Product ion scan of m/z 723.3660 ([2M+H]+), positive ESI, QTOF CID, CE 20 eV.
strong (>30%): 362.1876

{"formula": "C22H23N3O2", "fragments": "362.1876 C22H24N3O2+"}
